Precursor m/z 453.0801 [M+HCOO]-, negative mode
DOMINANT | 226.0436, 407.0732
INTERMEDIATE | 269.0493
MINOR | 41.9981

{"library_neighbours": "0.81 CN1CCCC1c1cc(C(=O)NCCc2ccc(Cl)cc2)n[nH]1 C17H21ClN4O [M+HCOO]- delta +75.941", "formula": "C21H17ClN4OS", "fragments": "407.0732 C21H16ClN4OS-", "smiles": "Nc1c(C(=O)NCCc2ccc(Cl)cc2)sc2nc(-c3ccncc3)ccc12", "instrument": "Orbitrap ID-X", "collision_energy": "NCE 20"}
